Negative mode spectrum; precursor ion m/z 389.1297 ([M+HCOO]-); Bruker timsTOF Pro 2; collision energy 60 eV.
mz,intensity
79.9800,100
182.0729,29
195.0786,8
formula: C17H20N4O2S
fragments: 182.0729 C11H8N3-; 79.9800 H2NO2S-
groups: nitrile; sulfonamide; benzene ring; pyridine; piperidine
smiles: Cc1cccc2c(N3CCC(CS(N)(=O)=O)CC3)c(C#N)cnc12
